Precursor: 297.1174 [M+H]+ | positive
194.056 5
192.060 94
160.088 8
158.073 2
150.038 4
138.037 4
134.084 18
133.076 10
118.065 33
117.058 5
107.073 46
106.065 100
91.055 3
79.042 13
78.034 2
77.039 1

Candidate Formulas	C16H16N4S (+1.9 ppm), C11H20O9 (-2.1 ppm), C10H18ClF5N2 (+7.6 ppm); 33 CHNOPSFCl formulas within 10 ppm
Formula	C16H16N4S
Fragments	192.060 C9H10N3S+; 160.088 C9H10N3+; 138.037 C7H8NS+; 107.073 C7H9N+; 106.065 C7H8N+; 91.055 C7H7+; 79.042 C5H5N+
Smiles	Cc1ccc(-c2nnc(SC(C)c3cccnc3)[nH]2)cc1
Instrument	Bruker timsTOF Pro 2
Collision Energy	40 eV
Ccs	174.9
